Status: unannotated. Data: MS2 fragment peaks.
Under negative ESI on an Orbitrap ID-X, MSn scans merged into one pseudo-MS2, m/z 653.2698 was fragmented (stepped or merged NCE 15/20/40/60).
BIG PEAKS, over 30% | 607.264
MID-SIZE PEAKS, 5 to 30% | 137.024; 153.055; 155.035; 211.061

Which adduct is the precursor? [M+HCOO]-
Determine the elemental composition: C33H40N2O9
Compound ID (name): reserpine
Compound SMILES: COC(=O)C1C2CC3c4[nH]c5cc(OC)ccc5c4CCN3CC2CC(OC(=O)c2cc(OC)c(OC)c(OC)c2)C1OC
Source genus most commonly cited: Rauvolfia
